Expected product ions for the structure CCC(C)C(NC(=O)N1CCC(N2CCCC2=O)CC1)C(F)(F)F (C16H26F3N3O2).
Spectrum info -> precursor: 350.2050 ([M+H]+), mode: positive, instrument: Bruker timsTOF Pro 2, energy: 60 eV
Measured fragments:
M/Z | Rel. Int.
---: | ---:
167.0835 | 120
152.1094 | 49
124.0763 | 999
96.0813 | 439
86.0608 | 331
84.0814 | 72
81.0713 | 46
79.0552 | 88
